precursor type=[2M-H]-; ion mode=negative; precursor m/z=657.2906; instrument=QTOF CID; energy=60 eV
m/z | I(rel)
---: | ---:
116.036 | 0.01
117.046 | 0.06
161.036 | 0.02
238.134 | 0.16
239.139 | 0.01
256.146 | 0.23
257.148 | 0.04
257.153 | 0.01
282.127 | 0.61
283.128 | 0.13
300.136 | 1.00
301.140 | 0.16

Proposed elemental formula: C16H19N5O3
Structure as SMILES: O=C(O)CCC1CCCCN1C(=O)c1cccc(-n2cnnn2)c1
Which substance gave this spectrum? 3-{1-[3-(1H-1,2,3,4-tetrazol-1-yl)benzoyl]piperidin-2-yl}propanoic acid
